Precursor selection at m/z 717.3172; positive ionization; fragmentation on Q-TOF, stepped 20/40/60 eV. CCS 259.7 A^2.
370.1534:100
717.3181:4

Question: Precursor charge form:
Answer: [2M+Na]+
Question: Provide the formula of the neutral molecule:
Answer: C21H21N3O2
Question: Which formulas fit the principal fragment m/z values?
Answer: 370.1534 C21H21N3NaO2+
